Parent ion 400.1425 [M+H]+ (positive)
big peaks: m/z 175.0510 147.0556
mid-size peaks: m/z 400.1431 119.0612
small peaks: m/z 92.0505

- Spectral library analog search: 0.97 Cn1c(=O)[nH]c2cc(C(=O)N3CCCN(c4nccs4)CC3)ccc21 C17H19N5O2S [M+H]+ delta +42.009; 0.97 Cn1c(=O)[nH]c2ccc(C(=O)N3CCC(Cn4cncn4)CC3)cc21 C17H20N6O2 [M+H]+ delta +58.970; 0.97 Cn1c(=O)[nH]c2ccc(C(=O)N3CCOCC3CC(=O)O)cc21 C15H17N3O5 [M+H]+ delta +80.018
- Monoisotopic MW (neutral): 399.1350
- Which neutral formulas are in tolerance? C21H22ClN3O3 (+0.6 ppm), C18H26Cl2F3NO (+2.2 ppm), C11H22F5N5O3S (-2.8 ppm); 135 CHNOPSFCl formulas within 10 ppm
- Empirical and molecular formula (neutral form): C21H22ClN3O3
- Fragment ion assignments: 175.0510 C9H7N2O2+, 147.0556 C8H7N2O+, 119.0612 C7H7N2+
- Substructures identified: amide; benzene ring; imidazole; aryl chloride
- 2D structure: Cn1c(=O)[nH]c2ccc(C(=O)NCC3(c4ccccc4Cl)CCOCC3)cc21
- Title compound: N-{[4-(2-chlorophenyl)oxan-4-yl]methyl}-3-methyl-2-oxo-2,3-dihydro-1H-1,3-benzodiazole-5-carboxamide
- Which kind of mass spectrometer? Bruker timsTOF Pro 2
- Energy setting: stepped 20/40/60 eV
- Collision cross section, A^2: 193.8
